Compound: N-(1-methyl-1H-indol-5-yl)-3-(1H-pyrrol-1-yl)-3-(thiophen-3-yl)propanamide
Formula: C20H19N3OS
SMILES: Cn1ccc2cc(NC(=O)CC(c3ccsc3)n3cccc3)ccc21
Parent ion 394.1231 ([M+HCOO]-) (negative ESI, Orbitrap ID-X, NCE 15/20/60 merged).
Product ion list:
• 44.9977 <95>
• 66.0342 <62> C4H4N-
• 130.0528 <7>
• 176.0528 <7>
• 177.0461 <6>
• 326.0945 <8>
• 348.1171 <100> C20H18N3OS-
